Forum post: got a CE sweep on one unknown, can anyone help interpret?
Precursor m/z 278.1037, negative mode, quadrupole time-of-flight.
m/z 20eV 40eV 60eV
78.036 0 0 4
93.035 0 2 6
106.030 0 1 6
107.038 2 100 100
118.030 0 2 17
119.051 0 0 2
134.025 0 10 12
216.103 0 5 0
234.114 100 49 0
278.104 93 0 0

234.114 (C13H16NO3-) rules the low-energy spectrum, and 107.038 (C6H5NO-) rules the high-energy one.
{"adduct": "[M-H]-", "formula": "C14H17NO5", "smiles": "O=C(CCC1CCCO1)Nc1ccc(O)c(C(=O)O)c1"}
